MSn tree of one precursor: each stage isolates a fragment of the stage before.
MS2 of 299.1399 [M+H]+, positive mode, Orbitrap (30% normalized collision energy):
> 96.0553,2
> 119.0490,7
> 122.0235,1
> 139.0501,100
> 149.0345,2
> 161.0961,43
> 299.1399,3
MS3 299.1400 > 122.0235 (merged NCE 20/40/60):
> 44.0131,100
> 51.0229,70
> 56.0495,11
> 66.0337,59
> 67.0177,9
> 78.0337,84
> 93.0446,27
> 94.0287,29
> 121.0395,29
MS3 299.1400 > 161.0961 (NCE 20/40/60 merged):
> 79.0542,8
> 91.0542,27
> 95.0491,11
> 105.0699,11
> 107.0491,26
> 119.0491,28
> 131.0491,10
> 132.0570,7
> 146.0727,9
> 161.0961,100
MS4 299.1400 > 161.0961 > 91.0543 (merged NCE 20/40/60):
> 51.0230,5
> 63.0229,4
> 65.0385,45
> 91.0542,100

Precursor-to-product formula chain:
C17H19N2O3+ -(C11H15NO)-> C6H4NO2+
C17H19N2O3+ -(C6H6N2O2)-> C11H13O+ -(C4H6O)-> C7H7+
Question: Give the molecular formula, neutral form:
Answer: C17H18N2O3
Question: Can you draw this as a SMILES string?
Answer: CC1(C)CC(NC(=O)c2cc[nH]c(=O)c2)c2ccccc2O1
